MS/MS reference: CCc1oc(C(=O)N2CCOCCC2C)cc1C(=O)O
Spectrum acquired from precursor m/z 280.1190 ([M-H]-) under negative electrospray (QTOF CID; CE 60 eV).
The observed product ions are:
67.9883 2
78.0109 15
84.0451 67
93.0349 100
107.0375 28
206.0544 2
